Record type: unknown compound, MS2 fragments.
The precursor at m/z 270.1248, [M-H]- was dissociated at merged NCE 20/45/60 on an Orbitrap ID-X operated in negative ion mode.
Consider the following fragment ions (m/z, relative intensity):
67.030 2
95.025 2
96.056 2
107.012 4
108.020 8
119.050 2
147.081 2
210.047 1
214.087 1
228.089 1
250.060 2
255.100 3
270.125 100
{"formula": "C15H17N3O2", "smiles": "Cn1cc(NC(=O)c2cccc(C3CCOC3)c2)cn1"}
